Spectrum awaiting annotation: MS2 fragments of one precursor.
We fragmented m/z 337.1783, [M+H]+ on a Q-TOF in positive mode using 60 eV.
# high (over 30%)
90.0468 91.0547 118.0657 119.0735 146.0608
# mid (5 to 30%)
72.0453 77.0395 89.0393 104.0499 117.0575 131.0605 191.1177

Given [M+H]+, one obtains M = 337.1783 - 1.0073 = 336.1710 Da.
Against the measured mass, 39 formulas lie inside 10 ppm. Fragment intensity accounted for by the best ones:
C15H21FN6O2 +0.1 ppm, 95%
C16H25N4O2P -1.5 ppm, 94%
C18H20N6O +3.5 ppm, 92%
C15H24N6OS -6.6 ppm, 92%
C17H24N2O5 +7.4 ppm, 90%
On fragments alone C18H20N6O and C15H21FN6O2 are a draw. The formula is C18H20N6O (+3.5 ppm, RDBE 12).
Annotated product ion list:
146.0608 C9H8NO+, loss of C9H13N5
119.0735 C8H9N+, loss of C10H12N5O
118.0657 C8H8N+, loss of C10H13N5O
91.0547 C7H7+, loss of C11H14N6O; benzyl/tropylium
90.0468 C7H6+, loss of C11H15N6O
Final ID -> CN(C)C(=O)Cc1ccc(NCc2nnnn2-c2ccccc2)cc1 | C18H20N6O
